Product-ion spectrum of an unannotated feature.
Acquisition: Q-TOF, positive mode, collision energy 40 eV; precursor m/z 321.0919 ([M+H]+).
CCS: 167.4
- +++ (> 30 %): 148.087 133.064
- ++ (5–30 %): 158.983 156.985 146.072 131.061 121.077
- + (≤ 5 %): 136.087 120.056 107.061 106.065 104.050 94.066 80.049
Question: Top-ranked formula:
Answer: C15H14ClFN4O
Question: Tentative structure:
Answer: Nc1ccc(C2CCCN2C(=O)c2c(F)cccc2Cl)nn1
